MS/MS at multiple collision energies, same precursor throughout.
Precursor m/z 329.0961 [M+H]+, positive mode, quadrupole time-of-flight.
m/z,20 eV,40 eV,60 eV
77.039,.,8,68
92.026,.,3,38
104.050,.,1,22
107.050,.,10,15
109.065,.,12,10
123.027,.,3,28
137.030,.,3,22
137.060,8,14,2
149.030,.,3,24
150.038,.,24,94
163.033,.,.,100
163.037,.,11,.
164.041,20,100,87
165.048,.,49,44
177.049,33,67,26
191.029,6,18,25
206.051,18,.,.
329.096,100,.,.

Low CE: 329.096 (C17H17N2O3S+) most intense. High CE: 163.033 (C8H7N2S+) most intense.
{"formula": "C17H16N2O3S", "smiles": "COc1ccc(OCC(=O)Nc2nc3ccc(C)cc3s2)cc1", "name": "2-(4-methoxyphenoxy)-N-(6-methyl-1,3-benzothiazol-2-yl)acetamide"}
